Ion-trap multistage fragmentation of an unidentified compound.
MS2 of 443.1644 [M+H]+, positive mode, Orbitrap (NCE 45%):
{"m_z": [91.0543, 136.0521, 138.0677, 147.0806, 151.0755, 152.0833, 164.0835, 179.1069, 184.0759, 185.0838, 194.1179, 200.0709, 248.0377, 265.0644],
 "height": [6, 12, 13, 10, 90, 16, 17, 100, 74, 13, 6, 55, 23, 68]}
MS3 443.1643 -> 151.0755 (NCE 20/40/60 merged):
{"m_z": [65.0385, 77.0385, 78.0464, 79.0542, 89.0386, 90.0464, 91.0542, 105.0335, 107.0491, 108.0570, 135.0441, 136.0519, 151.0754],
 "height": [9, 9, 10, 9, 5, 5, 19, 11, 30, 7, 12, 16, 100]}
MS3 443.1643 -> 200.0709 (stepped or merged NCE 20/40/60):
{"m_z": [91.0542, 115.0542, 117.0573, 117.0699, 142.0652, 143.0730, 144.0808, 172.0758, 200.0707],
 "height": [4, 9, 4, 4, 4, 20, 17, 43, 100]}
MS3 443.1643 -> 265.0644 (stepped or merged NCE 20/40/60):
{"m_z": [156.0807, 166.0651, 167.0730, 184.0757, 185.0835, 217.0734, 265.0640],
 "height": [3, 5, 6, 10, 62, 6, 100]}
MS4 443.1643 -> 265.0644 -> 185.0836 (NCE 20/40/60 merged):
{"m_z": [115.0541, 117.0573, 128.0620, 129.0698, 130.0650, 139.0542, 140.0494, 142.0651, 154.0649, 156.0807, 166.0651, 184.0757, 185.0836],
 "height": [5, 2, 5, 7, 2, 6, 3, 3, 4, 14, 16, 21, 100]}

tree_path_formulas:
C23H27N2O5S+ -(C14H16N2O3S)-> C9H11O2+
C23H27N2O5S+ -(C11H14O2)-> C12H13N2O3S+ -(H2NO2S)-> C12H11NO+
- Write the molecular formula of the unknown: C23H26N2O5S
- Propose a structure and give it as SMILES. COc1ccc(CC(C)NS(=O)(=O)c2cc3c4c(c2)c(C)cc(=O)n4CC3)cc1OC
